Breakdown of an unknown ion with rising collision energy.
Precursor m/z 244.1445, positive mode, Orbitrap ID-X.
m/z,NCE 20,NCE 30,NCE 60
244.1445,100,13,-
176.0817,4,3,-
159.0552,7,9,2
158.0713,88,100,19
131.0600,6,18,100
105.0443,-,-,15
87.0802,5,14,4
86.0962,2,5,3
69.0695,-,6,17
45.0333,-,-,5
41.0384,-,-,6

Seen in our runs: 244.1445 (C14H18N3O+) tops the low-energy scan, 131.0600 (C8H7N2+) tops the high-energy scan.
Ionization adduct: [M+H-H2O]+. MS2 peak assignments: 158.0713 C9H8N3+, 131.0600 C8H7N2+, 87.0802 C5H11O+, 69.0695 C5H9+. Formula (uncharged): C14H19N3O2. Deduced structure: CC(O)C(C)(C)NC(=O)Cc1cn2ccccc2n1.
